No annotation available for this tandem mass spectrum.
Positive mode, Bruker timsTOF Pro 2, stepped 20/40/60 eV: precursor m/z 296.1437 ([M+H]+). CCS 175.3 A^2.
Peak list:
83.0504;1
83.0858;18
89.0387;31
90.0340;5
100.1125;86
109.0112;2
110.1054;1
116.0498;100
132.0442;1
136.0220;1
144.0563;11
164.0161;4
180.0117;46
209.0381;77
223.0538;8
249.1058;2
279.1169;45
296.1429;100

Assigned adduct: [M+H]+. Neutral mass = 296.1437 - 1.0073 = 295.1364 Da.
Formula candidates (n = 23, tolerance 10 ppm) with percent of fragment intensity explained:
C22H17N +1.1 ppm, 65%
C12H15F2N7 +2.5 ppm, 87%
C14H21N3O2S +3.3 ppm, 98%
Result: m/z 180.0117 explained (C8H6NO2S+, C14H21N3O2S); not explained (C12H15F2N7).
We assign C14H21N3O2S, which fits the MS/MS peaks best (+3.3 ppm; RDBE = 6).
Observed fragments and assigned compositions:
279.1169 C14H19N2O2S+, loss of ammonia (H3N)
209.0381 C9H9N2O2S+, loss of C5H13N
180.0117 C8H6NO2S+, loss of C6H16N2
116.0498 C8H6N+, loss of C6H16N2O2S
100.1125 C6H14N+, loss of C8H8N2O2S
89.0387 C7H5+, loss of C7H17N3O2S
83.0858 C6H11+, loss of C8H11N3O2S
Fragment-to-structure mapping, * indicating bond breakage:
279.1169 *CC(CCCC)NS(=O)(=O)c1ccc(C#N)cc1C
209.0381 *C(*)NS(=O)(=O)c1ccc(C#N)cc1C
180.0117 *S(=O)(=O)c1ccc(C#N)cc1C
116.0498 *c1ccc(C#N)cc1C
Formula C14H21N3O2S - structure C(N)C(CCCC)NS(=O)(=O)c1ccc(C#N)cc1C.
